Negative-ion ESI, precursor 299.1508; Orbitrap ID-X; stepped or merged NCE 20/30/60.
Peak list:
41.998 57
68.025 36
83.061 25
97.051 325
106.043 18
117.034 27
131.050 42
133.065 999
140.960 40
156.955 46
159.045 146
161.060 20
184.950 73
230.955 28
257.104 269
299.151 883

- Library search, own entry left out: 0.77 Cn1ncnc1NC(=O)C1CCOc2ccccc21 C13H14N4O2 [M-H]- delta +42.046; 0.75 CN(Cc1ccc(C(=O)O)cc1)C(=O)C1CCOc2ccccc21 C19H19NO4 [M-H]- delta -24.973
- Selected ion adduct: [M-H]-
- Assigned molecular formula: C16H20N4O2
- Assign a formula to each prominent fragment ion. 257.104 C13H13N4O2-, 159.045 C10H7O2-, 133.065 C9H9O-, 131.050 C9H7O-, 97.051 C3H5N4-, 68.025 C2H2N3-, 41.998 CNO-
- Suggested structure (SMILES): CC(C)n1cnnc1CNC(=O)C1CCOc2ccccc21
